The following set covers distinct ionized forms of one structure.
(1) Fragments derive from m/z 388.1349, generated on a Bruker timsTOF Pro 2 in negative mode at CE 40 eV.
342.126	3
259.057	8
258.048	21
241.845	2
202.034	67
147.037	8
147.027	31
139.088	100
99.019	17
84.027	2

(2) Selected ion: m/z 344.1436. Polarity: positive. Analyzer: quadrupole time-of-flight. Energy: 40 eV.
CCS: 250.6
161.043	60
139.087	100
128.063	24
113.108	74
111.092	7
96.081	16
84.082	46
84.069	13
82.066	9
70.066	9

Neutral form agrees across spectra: 343.1367 from 388.1349 as [M+HCOO]-, 343.1363 from 344.1436 as [M+H]+.
Which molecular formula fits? C18H21N3O2S
For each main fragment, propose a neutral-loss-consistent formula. from the [M+H]+ precursor, 161.043 C10H9S+; 139.087 C7H11N2O+; 113.108 C6H13N2+; 96.081 C6H10N+; 84.082 C5H10N+
Report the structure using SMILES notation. O=C(NCCc1csc2ccccc12)N1CCN(C2CC2)C(=O)C1
